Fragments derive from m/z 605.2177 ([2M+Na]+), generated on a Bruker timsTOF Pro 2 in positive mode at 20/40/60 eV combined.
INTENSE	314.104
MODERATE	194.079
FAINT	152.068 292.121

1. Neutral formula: C12H21NO5S
2. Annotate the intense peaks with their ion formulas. 314.104 C12H21NNaO5S+; 194.079 C8H13NNaO3+
3. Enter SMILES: C1CC(C(=O)O)CCN1C(=O)CS(=O)(=O)C(C)(C)C
